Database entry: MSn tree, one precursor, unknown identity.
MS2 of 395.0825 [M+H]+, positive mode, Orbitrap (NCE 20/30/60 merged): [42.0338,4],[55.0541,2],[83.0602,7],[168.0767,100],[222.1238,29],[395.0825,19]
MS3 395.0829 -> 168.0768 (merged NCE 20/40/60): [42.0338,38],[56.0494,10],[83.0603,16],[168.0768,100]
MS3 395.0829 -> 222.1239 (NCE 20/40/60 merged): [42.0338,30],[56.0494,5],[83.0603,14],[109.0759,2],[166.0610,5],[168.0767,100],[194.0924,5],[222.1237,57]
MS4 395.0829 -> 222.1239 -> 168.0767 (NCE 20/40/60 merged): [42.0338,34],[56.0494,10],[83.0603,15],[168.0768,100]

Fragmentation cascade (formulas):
C15H20BrN6O2+ -(C8H10BrN3)-> C7H10N3O2+
C15H20BrN6O2+ -(C4H4BrN3)-> C11H16N3O2+ -(C4H6)-> C7H10N3O2+
- Formula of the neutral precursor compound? C15H19BrN6O2
- Annotation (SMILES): c1nc(NC2CCN(c3cn(C)c(=O)n(C)c3=O)CC2)ncc1Br
- Record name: 5-{4-[(5-bromopyrimidin-2-yl)amino]piperidin-1-yl}-1,3-dimethyl-1,2,3,4-tetrahydropyrimidine-2,4-dione
